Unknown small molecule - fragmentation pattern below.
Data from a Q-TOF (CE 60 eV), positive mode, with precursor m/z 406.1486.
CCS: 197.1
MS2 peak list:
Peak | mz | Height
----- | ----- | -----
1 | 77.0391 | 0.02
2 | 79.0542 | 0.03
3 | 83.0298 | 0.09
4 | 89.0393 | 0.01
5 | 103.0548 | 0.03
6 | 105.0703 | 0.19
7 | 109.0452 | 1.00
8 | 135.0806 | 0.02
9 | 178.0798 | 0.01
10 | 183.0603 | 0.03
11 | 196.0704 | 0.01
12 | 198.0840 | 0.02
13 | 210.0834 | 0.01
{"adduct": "[M+H]+", "formula": "C21H24FNO4S", "smiles": "Cc1cccc(OCC(=O)N(Cc2ccccc2F)C2CCS(=O)(=O)C2)c1C"}
